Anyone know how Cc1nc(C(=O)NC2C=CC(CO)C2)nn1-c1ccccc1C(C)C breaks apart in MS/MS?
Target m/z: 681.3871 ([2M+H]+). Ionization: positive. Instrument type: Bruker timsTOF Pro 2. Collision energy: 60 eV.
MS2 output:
- 79.054 ... 7 (C6H7+)
- 228.114 ... 52 (C13H14N3O+)
- 245.140 ... 100 (C13H17N4O+)
CCS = 269.1
